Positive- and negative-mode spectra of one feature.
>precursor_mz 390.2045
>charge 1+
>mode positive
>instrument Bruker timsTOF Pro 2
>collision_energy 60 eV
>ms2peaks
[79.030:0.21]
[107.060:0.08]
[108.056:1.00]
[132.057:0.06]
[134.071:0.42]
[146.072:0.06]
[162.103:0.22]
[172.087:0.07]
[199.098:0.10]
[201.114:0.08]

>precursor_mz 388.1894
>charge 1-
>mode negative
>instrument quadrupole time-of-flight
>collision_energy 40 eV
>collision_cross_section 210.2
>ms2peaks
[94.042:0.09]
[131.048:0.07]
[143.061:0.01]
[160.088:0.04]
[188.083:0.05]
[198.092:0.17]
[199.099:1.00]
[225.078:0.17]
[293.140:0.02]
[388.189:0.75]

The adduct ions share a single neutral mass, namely 389.1972 from 390.2045 as [M+H]+; 389.1967 from 388.1894 as [M-H]-.
Chemical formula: C21H23N7O
Annotate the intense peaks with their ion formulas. from the [M+H]+ precursor, 199.098 C11H11N4+, 162.103 C9H12N3+, 134.071 C7H8N3+, 108.056 C5H6N3+, 79.030 C4H3N2+
Can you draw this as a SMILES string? O=C(Nc1ccc(-c2nc(C3CC3)n[nH]2)cc1)C1CCN(c2cnccn2)CC1
